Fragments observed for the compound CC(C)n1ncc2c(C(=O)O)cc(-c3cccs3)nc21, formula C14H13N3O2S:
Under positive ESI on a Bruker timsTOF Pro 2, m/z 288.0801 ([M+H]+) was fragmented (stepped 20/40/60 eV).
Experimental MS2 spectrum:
high, over 30% | 246.034
mid, 5 to 30% | 288.080, 135.027, 162.037, 248.031, 190.033, 91.055
low, up to 5% | 200.027, 158.007, 147.026, 121.011, 173.025
